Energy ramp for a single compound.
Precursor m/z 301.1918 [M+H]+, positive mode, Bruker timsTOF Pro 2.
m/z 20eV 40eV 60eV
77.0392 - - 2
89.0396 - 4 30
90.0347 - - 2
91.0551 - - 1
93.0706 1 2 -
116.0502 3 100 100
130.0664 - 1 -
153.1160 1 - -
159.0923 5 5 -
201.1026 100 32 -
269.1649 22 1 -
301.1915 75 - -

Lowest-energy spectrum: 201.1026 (C12H13N2O+) on top. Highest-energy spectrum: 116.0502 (C8H6N+) on top.
FORMULA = C18H24N2O2
SMILES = c1(C#N)cccc(CN2CCOCC2C2CCCC2OC)c1
